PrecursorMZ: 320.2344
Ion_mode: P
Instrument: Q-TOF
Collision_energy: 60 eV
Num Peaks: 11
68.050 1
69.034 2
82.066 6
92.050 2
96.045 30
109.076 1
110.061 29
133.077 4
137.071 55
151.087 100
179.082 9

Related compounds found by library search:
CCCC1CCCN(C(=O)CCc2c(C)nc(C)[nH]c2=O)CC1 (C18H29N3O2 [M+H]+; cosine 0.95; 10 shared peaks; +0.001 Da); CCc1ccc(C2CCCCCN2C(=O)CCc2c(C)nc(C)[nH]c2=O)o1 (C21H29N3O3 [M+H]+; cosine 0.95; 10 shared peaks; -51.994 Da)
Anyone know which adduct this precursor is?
[M+H]+
What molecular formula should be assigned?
C18H29N3O2
Main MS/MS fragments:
179.082 C9H11N2O2+, 151.087 C8H11N2O+, 137.071 C7H9N2O+, 110.061 C6H8NO+, 96.045 C5H6NO+
Structure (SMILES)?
Cc1nc(C)c(CCC(=O)NCC2CCCCCCC2)c(=O)[nH]1
